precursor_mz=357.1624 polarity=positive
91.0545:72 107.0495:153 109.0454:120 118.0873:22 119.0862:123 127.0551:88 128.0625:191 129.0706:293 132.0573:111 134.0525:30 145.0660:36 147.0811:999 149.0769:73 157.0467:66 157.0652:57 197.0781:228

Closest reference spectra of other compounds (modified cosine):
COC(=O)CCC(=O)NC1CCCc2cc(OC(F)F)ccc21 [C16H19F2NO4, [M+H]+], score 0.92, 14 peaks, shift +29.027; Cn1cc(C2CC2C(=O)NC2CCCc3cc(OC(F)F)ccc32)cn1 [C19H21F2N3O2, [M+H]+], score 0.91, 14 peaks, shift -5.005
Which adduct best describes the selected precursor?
[M+H]+
Elemental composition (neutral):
C17H22F2N2O4
Any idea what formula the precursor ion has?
C17H23F2N2O4+
Key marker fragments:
91.0545 = benzyl/tropylium
What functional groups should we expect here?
alcohol; urea; benzene ring
Best-matching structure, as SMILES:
O=C(NCC1(CO)COC1)NC1CCCc2cc(OC(F)F)ccc21
MS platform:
Bruker timsTOF Pro 2
Collision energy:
60 eV
CCS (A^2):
178.5
